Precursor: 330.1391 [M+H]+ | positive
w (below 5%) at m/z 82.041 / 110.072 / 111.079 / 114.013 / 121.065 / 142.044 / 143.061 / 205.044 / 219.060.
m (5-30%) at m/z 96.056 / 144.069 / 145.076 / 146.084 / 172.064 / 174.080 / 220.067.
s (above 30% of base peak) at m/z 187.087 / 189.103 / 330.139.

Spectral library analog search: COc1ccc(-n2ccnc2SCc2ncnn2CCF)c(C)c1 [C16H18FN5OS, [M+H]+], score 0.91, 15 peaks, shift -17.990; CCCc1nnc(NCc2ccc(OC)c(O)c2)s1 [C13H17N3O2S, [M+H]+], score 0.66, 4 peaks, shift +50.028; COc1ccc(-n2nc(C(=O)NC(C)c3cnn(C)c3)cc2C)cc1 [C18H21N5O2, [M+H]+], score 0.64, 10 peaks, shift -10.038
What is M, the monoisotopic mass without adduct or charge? 329.1310
State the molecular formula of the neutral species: C16H19N5OS
Which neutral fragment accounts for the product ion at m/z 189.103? C5H7N3S
Q: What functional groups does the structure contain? methoxy; thioether; benzene ring; imidazole
Output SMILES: CCn1ncnc1CSc1nccn1-c1ccc(OC)cc1C
Instrument: Bruker timsTOF Pro 2
CE: 20/40/60 eV combined
CCS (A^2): 177.9
